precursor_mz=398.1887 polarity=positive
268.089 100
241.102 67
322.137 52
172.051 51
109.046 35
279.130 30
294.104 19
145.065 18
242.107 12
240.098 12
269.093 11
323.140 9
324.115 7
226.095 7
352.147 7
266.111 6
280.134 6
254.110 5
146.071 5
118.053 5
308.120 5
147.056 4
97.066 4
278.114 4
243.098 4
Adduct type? [M+H]+
Formula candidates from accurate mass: C23H28NO3P (+1.9 ppm), C15H29F5NO3P (+2.3 ppm), C22H24FN3O3 (+3.2 ppm), C15H27N9S2 (-4.2 ppm); 84 CHNOPSFCl formulas within 10 ppm
Best-fit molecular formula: C22H24FN3O3
Formula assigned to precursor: C22H25FN3O3+
What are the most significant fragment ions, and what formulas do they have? 352.147 C20H19FN3O2+; 324.115 C18H15FN3O2+; 322.137 C19H17FN3O+; 294.104 C17H13FN3O+; 268.089 C15H11FN3O+; 266.111 C16H13FN3+; 254.110 C15H13FN3+; 109.046 C7H6F+
What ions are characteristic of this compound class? 109.046 = fluorobenzyl
Annotation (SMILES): COCC1(C(=O)Nc2ccc3[nH]c(Cc4ccc(F)cc4)nc3c2)CCOCC1
Instrument: Bruker timsTOF Pro 2
Collision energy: 60 eV
CCS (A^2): 208.1
